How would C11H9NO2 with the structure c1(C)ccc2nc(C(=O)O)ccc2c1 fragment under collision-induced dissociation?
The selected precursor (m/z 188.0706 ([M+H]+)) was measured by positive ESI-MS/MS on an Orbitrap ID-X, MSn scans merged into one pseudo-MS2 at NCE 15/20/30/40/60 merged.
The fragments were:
tall: 115.054 / 142.065 [C10H8N+] / 160.076 [C10H10NO+] / 188.070 [C11H10NO2+] | medium: 63.023 / 65.039 / 89.039 / 116.049 / 140.049 [C10H6N+] | short: 91.054 / 102.046 / 113.039 [C9H5+] / 141.057 [C10H7N+]
